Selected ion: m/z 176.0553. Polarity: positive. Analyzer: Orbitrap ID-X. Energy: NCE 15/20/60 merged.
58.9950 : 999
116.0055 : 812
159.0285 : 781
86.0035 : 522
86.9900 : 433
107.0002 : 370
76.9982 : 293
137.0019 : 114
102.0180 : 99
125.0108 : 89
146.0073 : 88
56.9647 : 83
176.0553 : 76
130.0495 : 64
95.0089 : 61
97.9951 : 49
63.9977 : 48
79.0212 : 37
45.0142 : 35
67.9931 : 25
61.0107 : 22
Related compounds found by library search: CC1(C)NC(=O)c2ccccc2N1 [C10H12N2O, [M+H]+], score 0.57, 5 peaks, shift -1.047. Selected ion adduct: [M+H-H2O]+. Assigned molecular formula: C5H12BNO4S. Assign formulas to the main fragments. 159.0285 C5H8BO3S+; 130.0495 C4H9BNOS+; 86.9900 C3H3OS+; 79.0212 C2H7OS+; 58.9950 C2H3S+. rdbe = 1. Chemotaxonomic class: Carboxylic acids and derivatives / Amino acids, peptides, and analogues. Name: S-(2-boronoethyl)-L-cysteine. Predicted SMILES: NC(CSCCB(O)O)C(=O)O.
